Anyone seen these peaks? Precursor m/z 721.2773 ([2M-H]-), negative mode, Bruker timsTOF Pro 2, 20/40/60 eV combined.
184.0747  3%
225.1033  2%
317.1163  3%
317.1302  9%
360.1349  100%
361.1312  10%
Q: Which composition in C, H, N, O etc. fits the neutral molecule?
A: C21H19N3O3
Q: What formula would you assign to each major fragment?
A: 360.1349 C21H18N3O3-
Q: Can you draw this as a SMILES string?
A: Cc1cc(=O)[nH]cc1C(=O)Nc1ccc(C(=O)NCc2ccccc2)cc1
